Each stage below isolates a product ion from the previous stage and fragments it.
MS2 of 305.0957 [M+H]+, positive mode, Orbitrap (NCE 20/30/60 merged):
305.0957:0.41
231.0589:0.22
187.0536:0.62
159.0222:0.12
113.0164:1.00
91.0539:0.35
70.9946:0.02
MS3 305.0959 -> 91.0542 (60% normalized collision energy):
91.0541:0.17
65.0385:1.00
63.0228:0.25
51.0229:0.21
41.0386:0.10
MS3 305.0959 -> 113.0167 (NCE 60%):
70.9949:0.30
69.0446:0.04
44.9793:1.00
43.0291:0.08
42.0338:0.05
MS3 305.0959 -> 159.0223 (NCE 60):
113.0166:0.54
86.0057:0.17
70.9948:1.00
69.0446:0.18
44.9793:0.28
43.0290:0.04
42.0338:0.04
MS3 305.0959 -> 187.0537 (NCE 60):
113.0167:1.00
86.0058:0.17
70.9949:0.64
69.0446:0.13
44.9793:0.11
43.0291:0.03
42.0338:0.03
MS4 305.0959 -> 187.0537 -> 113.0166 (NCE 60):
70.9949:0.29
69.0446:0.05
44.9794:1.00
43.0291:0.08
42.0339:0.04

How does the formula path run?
C15H17N2O3S+ -(C8H10N2O3S)-> C7H7+
C15H17N2O3S+ -(C11H12O3)-> C4H5N2S+
C15H17N2O3S+ -(C10H10O)-> C5H7N2O2S+
C15H17N2O3S+ -(C8H6O)-> C7H11N2O2S+ -(C3H6O2)-> C4H5N2S+
Question: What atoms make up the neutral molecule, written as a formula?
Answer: C15H16N2O3S
Question: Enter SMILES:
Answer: CCOC(=O)Cc1csc(NC(=O)Cc2ccccc2)n1
Question: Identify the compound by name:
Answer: ethyl 2-[2-(2-phenylacetamido)-1,3-thiazol-4-yl]acetate
